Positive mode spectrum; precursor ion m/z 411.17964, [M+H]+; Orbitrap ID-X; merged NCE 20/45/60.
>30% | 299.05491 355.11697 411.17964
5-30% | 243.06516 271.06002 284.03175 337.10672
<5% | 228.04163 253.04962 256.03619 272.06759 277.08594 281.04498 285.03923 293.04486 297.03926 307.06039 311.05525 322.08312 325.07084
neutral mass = 410.1729
fragments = 355.11697 C20H19O6+; 299.05491 C16H11O6+; 284.03175 C15H8O6+; 271.06002 C15H11O5+; 243.06516 C14H11O4+
neutral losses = C4H8 (butene) to 355.11697
formula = C24H26O6
class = Organoheterocyclic compounds / Benzopyrans
groups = phenol; methoxy; benzene ring; prenyl
name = 3-isomangostin
smiles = COc1c(O)cc2oc3cc4c(c(O)c3c(=O)c2c1CC=C(C)C)CCC(C)(C)O4
reported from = Garcinia mangostana, Garcinia morella, Garcinia dulcis
